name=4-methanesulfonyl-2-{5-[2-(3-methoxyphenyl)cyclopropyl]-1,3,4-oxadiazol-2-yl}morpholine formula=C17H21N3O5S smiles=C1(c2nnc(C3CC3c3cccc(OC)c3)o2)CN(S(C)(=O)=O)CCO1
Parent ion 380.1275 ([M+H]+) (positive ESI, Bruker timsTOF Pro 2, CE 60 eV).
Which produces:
moderate (5 to 30%): 72.0452, 91.0552, 102.0467, 115.0548, 130.0662, 147.0809, 160.0518, 172.0763, 173.0842
intense (over 30%): 84.0450, 130.0419, 145.0653
Ion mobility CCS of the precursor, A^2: 192.9
